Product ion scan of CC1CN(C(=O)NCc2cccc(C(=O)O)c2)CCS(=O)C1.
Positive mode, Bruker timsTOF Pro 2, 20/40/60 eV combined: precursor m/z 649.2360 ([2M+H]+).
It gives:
strong (>30%): 325.1215 [C15H21N2O4S+] 130.0688 [C6H12NS+]
medium (5-30%): 174.0587 [C7H12NO2S+] 160.0392 [C9H6NO2+] 101.0428 [C5H9S+] 135.0441 [C8H7O2+]
weak (<5%): 264.1059 [C14H18NO2S+]
Ion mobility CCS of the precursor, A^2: 228.7
